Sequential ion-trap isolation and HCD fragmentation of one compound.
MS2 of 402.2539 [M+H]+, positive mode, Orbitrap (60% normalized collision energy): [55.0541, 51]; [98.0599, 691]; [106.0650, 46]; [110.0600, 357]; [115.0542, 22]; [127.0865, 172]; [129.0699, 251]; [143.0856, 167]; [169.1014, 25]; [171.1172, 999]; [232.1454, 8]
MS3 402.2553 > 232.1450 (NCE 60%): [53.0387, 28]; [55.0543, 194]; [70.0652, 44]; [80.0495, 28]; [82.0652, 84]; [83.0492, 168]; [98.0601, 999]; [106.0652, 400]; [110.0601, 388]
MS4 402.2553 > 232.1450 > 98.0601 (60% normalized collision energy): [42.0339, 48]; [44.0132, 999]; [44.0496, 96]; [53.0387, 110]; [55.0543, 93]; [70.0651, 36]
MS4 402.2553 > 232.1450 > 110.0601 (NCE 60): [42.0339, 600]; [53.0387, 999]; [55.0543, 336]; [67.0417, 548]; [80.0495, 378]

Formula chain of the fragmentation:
C26H32N3O+ -(C13H14)-> C13H18N3O+ -(C8H10N2)-> C5H8NO+
C26H32N3O+ -(C13H14)-> C13H18N3O+ -(C7H10N2)-> C6H8NO+
FORMULA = C26H31N3O
CLASS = Azolidines / Imidazolidines
SMILES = O=C1NCN(c2ccccc2)C12CCN(C1CCC3CCCc4cccc1c43)CC2
